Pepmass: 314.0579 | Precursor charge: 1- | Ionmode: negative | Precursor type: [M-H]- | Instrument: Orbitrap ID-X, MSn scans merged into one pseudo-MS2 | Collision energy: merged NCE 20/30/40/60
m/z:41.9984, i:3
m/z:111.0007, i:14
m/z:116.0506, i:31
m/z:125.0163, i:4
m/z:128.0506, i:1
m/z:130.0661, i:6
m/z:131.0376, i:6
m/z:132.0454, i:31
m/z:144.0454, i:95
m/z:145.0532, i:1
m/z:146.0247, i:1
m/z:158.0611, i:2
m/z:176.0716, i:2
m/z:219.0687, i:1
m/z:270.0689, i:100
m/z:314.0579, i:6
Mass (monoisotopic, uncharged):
315.0662
What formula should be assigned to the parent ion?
C17H13ClNO3-
Fragment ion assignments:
270.0689 C16H13ClNO-; 144.0454 C9H6NO-; 132.0454 C8H6NO-; 131.0376 C8H5NO-; 130.0661 C9H8N-; 125.0163 C7H6Cl-; 116.0506 C8H6N-; 111.0007 C6H4Cl-
Annotate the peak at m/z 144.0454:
C9H6NO-
What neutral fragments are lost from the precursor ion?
CO2 (carbon dioxide) to 270.0689
Can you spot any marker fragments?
41.9984 = cyanate
Identify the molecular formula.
C17H14ClNO3
What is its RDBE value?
11
Detected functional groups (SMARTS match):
carboxylic acid; lactam; benzene ring; aryl chloride
What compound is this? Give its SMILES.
O=C(O)CN1C(=O)C(Cc2ccc(Cl)cc2)c2ccccc21
